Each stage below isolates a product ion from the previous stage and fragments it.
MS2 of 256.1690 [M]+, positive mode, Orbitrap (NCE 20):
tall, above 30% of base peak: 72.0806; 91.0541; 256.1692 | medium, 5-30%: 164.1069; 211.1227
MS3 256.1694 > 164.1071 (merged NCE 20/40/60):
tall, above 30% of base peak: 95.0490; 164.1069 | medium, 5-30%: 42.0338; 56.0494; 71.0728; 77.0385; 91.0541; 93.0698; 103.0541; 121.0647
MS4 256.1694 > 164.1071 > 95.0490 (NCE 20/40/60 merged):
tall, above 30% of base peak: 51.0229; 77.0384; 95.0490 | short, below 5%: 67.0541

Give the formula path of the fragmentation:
C17H22NO+ -(C7H8)-> C10H14NO+ -(C4H7N)-> C6H7O+
{"formula": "C17H22NO+", "class": "Benzene and substituted derivatives / Phenylmethylamines", "smiles": "C[N+](C)(CCOc1ccccc1)Cc1ccccc1", "name": "Bephenium"}
